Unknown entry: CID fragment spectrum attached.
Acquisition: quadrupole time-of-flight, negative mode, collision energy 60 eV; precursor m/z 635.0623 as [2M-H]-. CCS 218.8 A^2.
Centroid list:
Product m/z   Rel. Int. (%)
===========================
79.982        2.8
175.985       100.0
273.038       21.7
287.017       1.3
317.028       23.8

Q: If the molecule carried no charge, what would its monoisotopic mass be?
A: 318.0344
Q: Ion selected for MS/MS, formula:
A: C22H27N4O10S4-
Q: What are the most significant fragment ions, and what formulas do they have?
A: 175.985 C5H6NO2S2-
Q: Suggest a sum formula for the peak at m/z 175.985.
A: C5H6NO2S2-
Q: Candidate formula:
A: C11H14N2O5S2
Q: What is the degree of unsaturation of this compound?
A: 6
Q: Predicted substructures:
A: carboxylic acid; amide; sulfonamide; pyrrolidine; thiophene
Q: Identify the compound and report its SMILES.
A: S(N)(=O)(=O)c1cc(C(=O)N2CCC(C(=O)O)C2)sc1C
